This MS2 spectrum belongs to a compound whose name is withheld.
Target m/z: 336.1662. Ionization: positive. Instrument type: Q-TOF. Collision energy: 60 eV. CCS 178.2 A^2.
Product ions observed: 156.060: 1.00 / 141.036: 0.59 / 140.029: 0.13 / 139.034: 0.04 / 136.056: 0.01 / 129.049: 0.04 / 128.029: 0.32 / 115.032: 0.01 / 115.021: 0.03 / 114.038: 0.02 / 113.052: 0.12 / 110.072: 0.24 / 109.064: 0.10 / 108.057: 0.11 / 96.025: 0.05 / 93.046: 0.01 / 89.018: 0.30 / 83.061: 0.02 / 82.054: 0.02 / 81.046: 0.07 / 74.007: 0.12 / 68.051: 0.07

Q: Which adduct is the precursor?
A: [M+H]+
Q: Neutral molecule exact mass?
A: 335.1580
Q: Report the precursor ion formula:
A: C16H23FN5S+
Q: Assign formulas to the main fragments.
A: 156.060 C6H10N3S+; 141.036 C5H7N3S+; 140.029 C5H6N3S+; 128.029 C4H6N3S+; 113.052 C5H6FN2+
Q: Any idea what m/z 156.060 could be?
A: C6H10N3S+
Q: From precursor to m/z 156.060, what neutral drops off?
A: C10H13FN2
Q: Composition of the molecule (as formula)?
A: C16H22FN5S
Q: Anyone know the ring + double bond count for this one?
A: 8
Q: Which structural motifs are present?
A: aniline nitrogen, thioether, pyridine, aryl fluoride
Q: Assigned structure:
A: CSc1nnc(CCCNc2ncccc2F)n1C1CCCC1
